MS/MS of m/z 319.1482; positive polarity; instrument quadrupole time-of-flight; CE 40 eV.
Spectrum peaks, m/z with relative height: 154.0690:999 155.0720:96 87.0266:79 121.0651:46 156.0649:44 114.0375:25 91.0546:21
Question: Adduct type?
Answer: [M+H]+
Question: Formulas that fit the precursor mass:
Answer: C17H22N2O2S (+2.3 ppm), C14H21ClF2N4 (-4.3 ppm), C10H19FN8OS (+7.1 ppm), C14H23F5S (-9.9 ppm); 47 CHNOPSFCl formulas within 10 ppm
Question: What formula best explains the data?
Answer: C17H22N2O2S
Question: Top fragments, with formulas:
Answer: 154.0690 C8H12NS+, 121.0651 C8H9O+
Question: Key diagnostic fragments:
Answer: 91.0546 = benzyl/tropylium
Question: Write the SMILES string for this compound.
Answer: Cc1nc(C(C)(C)NC(=O)Cc2ccccc2OC)sc1C
